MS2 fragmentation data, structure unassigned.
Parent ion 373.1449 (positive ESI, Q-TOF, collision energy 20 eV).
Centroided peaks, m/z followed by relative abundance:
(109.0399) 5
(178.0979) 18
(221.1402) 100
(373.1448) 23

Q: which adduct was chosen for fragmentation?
[M+H]+
Main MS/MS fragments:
221.1402 C11H17N4O+, 178.0979 C9H12N3O+, 109.0399 C5H5N2O+
Give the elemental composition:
C17H20N6O2S
SMILES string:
Cn1cc(C(=O)NC2CCN(Cc3nc(-c4ccsc4)no3)CC2)cn1
